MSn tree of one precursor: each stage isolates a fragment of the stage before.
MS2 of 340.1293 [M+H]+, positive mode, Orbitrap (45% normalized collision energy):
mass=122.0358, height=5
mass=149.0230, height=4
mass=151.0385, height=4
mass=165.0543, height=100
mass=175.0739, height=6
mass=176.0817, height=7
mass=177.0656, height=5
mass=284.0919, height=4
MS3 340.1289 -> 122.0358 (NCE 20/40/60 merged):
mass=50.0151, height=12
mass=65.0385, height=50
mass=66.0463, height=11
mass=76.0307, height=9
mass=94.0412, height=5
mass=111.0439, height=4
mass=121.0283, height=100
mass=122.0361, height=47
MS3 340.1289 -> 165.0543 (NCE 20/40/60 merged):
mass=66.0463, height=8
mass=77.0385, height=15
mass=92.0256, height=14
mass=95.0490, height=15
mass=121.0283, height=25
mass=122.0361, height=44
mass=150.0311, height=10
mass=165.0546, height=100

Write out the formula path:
C18H18N3O4+ -(C9H9N3O)-> C9H9O3+
- Best-fit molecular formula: C18H17N3O4
- Can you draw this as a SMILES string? c1(-c2ccc(NC(=O)c3cccc(OC)c3OC)cc2)nnc(C)o1
